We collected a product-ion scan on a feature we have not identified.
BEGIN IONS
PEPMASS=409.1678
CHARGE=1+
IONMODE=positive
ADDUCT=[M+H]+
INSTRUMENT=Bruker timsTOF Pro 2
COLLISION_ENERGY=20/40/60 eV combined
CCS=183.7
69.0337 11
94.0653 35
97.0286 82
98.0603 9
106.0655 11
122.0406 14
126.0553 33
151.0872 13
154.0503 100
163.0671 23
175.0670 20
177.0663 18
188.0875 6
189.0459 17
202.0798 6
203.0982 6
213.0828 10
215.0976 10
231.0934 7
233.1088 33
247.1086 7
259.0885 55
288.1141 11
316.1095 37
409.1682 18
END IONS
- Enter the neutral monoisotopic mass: 408.1598
- Write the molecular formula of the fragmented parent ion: C22H22FN4O3+
- Interpreted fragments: 316.1095 C16H15FN3O3+, 259.0885 C14H12FN2O2+, 154.0503 C7H8NO3+, 97.0286 C5H5O2+, 94.0653 C6H8N+
- What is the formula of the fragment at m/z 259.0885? C14H12FN2O2+
- What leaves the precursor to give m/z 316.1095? C6H7N
- Proposed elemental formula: C22H21FN4O3
- Unsaturation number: 14
- What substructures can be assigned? amide; benzene ring; pyrazole; aryl fluoride
- Best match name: 2-{[(2S,3S)-2-[1-(2-fluorophenyl)-1H-pyrazol-4-yl]oxolan-3-yl]formamido}-N-phenylacetamide
- Proposed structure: O=C(CNC(=O)C1CCOC1c1cnn(-c2ccccc2F)c1)Nc1ccccc1
